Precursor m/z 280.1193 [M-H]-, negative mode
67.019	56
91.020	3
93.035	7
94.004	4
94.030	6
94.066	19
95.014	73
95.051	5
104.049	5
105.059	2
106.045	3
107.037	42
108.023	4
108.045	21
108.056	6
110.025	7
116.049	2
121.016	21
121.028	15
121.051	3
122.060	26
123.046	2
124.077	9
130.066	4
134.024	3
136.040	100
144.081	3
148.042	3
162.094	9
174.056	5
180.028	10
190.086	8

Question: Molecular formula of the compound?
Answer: C14H19NO5
Question: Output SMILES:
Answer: CCOC1CC(NC(=O)c2ccco2)(C(=O)O)C1(C)C
Question: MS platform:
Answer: Bruker timsTOF Pro 2
Question: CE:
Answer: 40 eV
Question: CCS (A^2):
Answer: 169.7
